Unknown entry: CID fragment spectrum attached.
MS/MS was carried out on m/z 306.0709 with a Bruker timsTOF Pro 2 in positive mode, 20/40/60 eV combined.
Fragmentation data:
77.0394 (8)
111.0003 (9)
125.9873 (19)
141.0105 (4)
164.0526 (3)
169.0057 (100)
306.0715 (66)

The [M+H]+ assignment implies a neutral mass of 306.0709 - 1.0073 = 305.0636 Da.
There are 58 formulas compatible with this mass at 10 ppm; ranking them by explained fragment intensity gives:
C8H11F4N3O5 +0.5 ppm, 100%
C8H12ClN7O4 -1.0 ppm, 100%
C13H14ClF2NO3 +2.0 ppm, 100%
C11H10F3N3O4 +4.2 ppm, 100%
Fragment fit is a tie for C13H14ClF2NO3 and C8H11F4N3O5. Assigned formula C13H14ClF2NO3 (+2.0 ppm, RDBE 6).
Working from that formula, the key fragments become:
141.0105 C7H6ClO+, loss of C6H9F2NO2
125.9873 C6H3ClO+, loss of C7H12F2NO2
77.0394 C3H6FO+, loss of C10H9ClFNO2
Q: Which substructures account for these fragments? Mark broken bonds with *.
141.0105 *c1ccc(OC)cc1Cl
125.9873 *Oc1ccc(*)c(Cl)c1
Conclusion: 1-(2-chloro-4-methoxybenzoyl)-3-(difluoromethyl)pyrrolidin-3-ol, C13H14ClF2NO3, COc1ccc(C(=O)N2CCC(O)(C(F)F)C2)c(Cl)c1.
Any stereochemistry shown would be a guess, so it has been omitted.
